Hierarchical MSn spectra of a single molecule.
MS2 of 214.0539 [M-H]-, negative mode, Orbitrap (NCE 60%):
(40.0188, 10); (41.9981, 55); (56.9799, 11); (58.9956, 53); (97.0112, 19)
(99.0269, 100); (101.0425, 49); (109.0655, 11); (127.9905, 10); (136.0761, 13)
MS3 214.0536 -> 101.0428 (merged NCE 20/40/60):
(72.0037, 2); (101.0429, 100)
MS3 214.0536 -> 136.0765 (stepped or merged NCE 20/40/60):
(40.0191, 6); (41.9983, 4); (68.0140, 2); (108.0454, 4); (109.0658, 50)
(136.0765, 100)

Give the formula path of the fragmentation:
C9H12NO3S- -(C4H3NO3)-> C5H9S-
C9H12NO3S- -(CH2O2S)-> C8H10NO-
From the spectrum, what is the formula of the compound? C9H13NO3S
Elucidated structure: O=C(O)C1CSC2(CCCC2)C(=O)N1
Which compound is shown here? (8S)-10-OXO-6-THIA-9-AZASPIRO[4.5]DECANE-8-CARBOXYLIC ACID
